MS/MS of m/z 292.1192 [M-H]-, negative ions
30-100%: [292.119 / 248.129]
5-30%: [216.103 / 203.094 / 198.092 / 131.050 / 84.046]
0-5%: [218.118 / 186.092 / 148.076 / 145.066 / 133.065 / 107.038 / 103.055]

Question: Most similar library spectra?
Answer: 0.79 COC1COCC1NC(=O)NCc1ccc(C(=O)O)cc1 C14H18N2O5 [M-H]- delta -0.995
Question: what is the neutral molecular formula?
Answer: C15H19NO5
Question: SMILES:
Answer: COC1COCC1NC(=O)CCc1ccc(C(=O)O)cc1
Question: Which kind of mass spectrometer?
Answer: Bruker timsTOF Pro 2
Question: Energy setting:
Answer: 20/40/60 eV combined
Question: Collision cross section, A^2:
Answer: 169.1
